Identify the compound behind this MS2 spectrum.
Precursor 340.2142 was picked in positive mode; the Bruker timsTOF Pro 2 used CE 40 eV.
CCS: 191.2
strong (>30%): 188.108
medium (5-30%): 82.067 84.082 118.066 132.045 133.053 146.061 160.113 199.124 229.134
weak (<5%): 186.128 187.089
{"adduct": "[M+H]+", "neutral_mass": "339.2059", "precursor_ion": "C19H26N5O+", "formula": "C19H25N5O", "rdbe": "10", "smiles": "Cc1c(C(=O)N2CC(C)Cc3ccccc32)nnn1C1CCNCC1"}
